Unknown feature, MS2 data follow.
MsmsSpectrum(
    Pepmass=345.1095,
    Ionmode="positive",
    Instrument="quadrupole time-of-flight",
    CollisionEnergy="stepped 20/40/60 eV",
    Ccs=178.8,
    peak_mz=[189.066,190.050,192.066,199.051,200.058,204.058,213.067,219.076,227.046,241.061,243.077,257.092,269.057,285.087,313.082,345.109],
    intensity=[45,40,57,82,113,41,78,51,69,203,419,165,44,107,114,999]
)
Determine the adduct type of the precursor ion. [M+H]+
Mass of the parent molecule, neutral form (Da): 344.1008
Precursor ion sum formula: C17H17N2O6+
Fragment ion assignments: 313.082 C16H13N2O5+, 257.092 C14H13N2O3+, 243.077 C13H11N2O3+, 241.061 C13H9N2O3+, 200.058 C11H8N2O2+
m/z 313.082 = C16H13N2O5+
Neutral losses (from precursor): CH4O (methanol) to 313.082
Which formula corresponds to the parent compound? C17H16N2O6
How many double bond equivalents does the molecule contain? 11
Annotated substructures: ester, methoxy, benzene ring, furan, pyrimidine
Proposed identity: methyl 5-[(6,7-dimethoxy-4-oxo-3,4-dihydroquinazolin-2-yl)methyl]furan-2-carboxylate
SMILES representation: c1cc(Cc2nc3cc(OC)c(OC)cc3c(=O)[nH]2)oc1C(=O)OC
